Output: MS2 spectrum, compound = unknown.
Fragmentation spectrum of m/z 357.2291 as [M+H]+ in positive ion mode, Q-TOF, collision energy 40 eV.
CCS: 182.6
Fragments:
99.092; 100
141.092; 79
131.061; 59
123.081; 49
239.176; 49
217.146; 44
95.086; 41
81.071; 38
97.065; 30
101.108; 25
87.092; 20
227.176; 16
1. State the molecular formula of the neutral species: C20H28N4O2
2. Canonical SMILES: O=C(CCC1CCCCO1)N1CCN(Cc2nc3ccccc3[nH]2)CC1
3. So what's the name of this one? 1-{4-[(1H-1,3-benzodiazol-2-yl)methyl]piperazin-1-yl}-3-(oxan-2-yl)propan-1-one
